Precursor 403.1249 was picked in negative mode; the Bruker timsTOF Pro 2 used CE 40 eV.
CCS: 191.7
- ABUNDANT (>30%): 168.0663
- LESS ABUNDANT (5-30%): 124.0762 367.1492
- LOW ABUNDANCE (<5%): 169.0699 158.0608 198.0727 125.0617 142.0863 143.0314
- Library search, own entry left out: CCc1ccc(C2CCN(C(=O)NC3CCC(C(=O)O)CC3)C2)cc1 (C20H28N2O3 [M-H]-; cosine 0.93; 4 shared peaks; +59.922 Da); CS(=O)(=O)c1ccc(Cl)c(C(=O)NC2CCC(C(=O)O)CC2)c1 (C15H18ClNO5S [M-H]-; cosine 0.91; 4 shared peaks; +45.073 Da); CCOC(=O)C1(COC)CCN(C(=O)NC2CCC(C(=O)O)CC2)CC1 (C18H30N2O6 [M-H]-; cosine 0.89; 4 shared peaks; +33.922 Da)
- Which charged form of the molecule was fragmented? [M+Cl]-
- Monoisotopic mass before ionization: 368.1548
- Proposed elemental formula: C18H22F2N2O4
- Annotated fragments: 367.1492 C18H21F2N2O4-; 168.0663 C8H10NO3-; 124.0762 C7H10NO-
- Any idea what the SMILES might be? O=C(O)C1CCC(NC(=O)N2CCOC(c3ccc(F)c(F)c3)C2)CC1
